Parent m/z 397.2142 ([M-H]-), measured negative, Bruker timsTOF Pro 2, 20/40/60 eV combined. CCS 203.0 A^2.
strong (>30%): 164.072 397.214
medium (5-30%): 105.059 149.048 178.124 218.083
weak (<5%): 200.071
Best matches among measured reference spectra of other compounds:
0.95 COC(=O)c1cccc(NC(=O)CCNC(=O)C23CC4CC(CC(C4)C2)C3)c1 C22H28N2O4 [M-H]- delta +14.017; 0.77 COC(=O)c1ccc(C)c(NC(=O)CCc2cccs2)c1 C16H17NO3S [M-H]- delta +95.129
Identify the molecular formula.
C23H30N2O4
Deduced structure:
C(CNC(=O)C12CC3CC(CC(C3)C1)C2)C(=O)Nc1cc(C(=O)OC)ccc1C
